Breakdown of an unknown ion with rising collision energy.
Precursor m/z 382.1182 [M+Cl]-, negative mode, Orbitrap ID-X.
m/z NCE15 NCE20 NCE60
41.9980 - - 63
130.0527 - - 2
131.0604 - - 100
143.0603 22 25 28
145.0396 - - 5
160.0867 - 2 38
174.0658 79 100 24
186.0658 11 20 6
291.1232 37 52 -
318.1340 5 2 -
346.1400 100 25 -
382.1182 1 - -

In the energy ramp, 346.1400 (C18H16N7O-) starts as the base peak and 131.0604 (C8H7N2-) ends as it.
Formula	C18H17N7O
Class	Phenylacetamides
Smiles	O=C(NCCc1nc2ccccc2[nH]1)C(c1ccccc1)n1cnnn1
